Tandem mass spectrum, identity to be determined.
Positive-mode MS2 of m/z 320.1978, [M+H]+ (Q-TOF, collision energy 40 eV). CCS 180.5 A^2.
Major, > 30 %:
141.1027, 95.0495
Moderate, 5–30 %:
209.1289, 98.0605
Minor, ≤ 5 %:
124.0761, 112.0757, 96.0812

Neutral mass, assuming [M+H]+: 320.1978 - 1.0073 = 319.1905 Da.
17 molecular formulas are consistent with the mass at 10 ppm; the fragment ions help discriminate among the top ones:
C10H25N9OS +0.8 ppm, 100%
C17H25N3O3 +2.9 ppm, 100%
C12H26ClN7O +5.6 ppm, 100%
Result: C17H25N3O3 (+2.9 ppm, RDBE 7). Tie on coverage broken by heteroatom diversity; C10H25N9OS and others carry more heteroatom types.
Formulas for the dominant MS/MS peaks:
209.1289 C11H17N2O2+, loss of C6H9NO
141.1027 C7H13N2O+, loss of C10H13NO2
98.0605 C5H8NO+, loss of C12H18N2O2
96.0812 C6H10N+, loss of C11H16N2O3
95.0495 C6H7O+, loss of C11H19N3O2
Cleaved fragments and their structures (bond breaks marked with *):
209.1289 *C(=O)C1CCN(CC(=O)N(*)C2CC2)CC1
141.1027 *CN1CCC(C(N)=O)CC1
96.0812 *CN1CCC(*)CC1
95.0495 *Cc1ccc(C)o1
The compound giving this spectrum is 1-({cyclopropyl[(5-methylfuran-2-yl)methyl]carbamoyl}methyl)piperidine-4-carboxamide, C17H25N3O3, SMILES Cc1ccc(CN(C(=O)CN2CCC(C(N)=O)CC2)C2CC2)o1.
